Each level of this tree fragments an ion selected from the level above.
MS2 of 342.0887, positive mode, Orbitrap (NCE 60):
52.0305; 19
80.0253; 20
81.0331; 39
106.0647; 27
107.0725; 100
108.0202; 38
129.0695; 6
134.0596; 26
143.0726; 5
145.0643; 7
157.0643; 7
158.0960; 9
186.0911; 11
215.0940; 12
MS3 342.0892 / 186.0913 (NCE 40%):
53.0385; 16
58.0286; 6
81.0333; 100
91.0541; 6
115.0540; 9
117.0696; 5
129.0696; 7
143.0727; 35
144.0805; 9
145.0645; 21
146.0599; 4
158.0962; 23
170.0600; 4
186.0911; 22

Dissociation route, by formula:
C19H17ClNO3+, minus C7H5ClO2 gives C12H12NO+
Question: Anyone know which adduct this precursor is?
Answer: [M+H]+
Question: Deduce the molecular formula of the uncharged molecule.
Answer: C19H16ClNO3
Question: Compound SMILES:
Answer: CN(C(=O)c1ccc(COc2ccccc2Cl)o1)c1ccccc1
